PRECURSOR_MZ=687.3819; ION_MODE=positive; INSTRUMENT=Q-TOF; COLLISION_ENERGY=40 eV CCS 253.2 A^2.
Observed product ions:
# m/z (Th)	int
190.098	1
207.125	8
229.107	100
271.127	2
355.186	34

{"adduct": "[2M+Na]+", "formula": "C16H24N6O2", "fragments": "355.186 C16H24N6NaO2+; 229.107 C10H14N4NaO+; 207.125 C10H15N4O+", "smiles": "CCCCc1nc(CN2CCCC(c3cc(C(N)=O)[nH]n3)C2)no1"}
